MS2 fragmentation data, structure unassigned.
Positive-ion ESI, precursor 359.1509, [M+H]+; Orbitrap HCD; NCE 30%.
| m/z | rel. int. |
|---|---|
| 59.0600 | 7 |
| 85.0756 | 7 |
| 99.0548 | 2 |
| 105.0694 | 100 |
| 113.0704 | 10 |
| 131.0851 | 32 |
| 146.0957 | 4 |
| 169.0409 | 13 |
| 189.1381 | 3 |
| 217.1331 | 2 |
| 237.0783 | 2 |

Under [M+H]+, neutral M equals 359.1509 - 1.0073 = 358.1436 Da.
Of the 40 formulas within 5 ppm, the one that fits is C20H23ClN2O2 (-3.3 ppm, RDBE 10).
Main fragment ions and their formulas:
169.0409 C9H10ClO+, loss of C11H14N2O
146.0957 C10H12N+, loss of C10H12ClNO2
131.0851 C10H11+, loss of C10H13ClN2O2
113.0704 C5H9N2O+, loss of C15H15ClO
105.0694 C8H9+, loss of C12H15ClN2O2
85.0756 C4H9N2+, loss of C16H15ClO2
59.0600 C2H7N2+, loss of C18H17ClO2
Confirmed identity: 2-(4-chloro-3-methylphenoxy)-N'-[(1E)-3-phenylbutylidene]propanehydrazide, C20H23ClN2O2, C(C)(Oc1ccc(Cl)c(C)c1)C(=O)NN=CCC(C)c1ccccc1
